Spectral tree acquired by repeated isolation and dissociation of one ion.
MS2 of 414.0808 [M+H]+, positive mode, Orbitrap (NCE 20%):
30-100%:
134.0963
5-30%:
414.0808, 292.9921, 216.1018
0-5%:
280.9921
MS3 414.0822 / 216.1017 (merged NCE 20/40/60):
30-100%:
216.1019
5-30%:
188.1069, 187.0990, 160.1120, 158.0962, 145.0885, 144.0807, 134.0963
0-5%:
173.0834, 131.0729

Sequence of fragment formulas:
C20H21BrN3O2+, minus C7H7BrN2 gives C13H14NO2+
Based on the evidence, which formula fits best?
C20H20BrN3O2
Write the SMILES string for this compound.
Cc1ccc(N2CC(C(=O)NN=Cc3ccc(Br)cc3)CC2=O)c(C)c1
